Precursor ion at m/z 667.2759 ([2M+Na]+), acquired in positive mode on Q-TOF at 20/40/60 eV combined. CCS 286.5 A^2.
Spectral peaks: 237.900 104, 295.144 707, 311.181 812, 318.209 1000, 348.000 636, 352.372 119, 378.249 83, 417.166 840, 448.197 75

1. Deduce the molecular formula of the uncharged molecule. C18H18N4O2
2. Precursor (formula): C36H36N8NaO4+
